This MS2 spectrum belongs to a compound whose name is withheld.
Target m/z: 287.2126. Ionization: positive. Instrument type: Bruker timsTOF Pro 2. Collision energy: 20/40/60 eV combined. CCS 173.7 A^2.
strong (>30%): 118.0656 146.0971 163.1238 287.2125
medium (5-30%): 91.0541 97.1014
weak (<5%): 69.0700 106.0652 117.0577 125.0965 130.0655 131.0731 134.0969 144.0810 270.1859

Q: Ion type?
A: [M+H]+
Q: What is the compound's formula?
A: C18H26N2O
Q: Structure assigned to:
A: 2-cyclohexyl-N-[2-(2,3-dihydro-1H-indol-3-yl)ethyl]acetamide
Q: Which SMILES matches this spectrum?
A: O=C(CC1CCCCC1)NCCC1CNc2ccccc21
